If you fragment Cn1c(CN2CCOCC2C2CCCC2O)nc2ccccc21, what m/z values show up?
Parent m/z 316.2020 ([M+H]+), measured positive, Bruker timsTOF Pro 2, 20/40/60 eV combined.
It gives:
- intense (above 30% of base peak): 100.0768 145.0770 316.2027
- moderate (5-30%): 133.0771 184.1339
- faint (below 5%): 230.1297 298.1923
CCS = 174.7
